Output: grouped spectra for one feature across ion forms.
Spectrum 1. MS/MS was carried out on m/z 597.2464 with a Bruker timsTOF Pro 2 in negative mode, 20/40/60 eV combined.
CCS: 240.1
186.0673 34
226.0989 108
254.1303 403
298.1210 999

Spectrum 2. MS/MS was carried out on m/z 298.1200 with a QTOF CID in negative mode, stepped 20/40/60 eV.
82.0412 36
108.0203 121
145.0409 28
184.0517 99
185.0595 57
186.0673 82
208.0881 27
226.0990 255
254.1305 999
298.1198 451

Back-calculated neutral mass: 299.1268 from 597.2464 as [2M-H]-; 299.1273 from 298.1200 as [M-H]-.
formula	C16H17N3O3
fragments	from the [M-H]- precursor, 254.1305 C15H16N3O-, 226.0990 C13H12N3O-, 186.0673 C10H8N3O-, 184.0517 C10H6N3O-, 108.0203 C4H2N3O-
smiles	O=C(O)c1cccc(C(=O)Nc2ccnn2CC2CCC2)c1
